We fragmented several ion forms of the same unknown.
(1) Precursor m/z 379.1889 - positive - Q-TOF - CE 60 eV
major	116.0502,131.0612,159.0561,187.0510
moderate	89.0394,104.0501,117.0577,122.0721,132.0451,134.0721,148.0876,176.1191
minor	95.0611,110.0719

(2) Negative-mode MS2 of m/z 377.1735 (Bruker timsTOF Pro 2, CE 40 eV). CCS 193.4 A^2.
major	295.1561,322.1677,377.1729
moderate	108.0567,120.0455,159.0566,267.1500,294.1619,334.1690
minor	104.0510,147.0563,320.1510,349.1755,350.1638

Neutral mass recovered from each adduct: 378.1816 from 379.1889 as [M+H]+; 378.1808 from 377.1735 as [M-H]-.
What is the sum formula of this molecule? C20H22N6O2. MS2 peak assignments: from the [M-H]- precursor, 295.1561 C17H19N4O-, 159.0566 C9H7N2O-, 120.0455 C7H6NO-, 108.0567 C5H6N3-, 104.0510 C7H6N-. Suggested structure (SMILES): Cc1ccc(N2CCCC(NC(=O)c3ccc(-n4cc[nH]c4=O)cc3)C2)nn1.
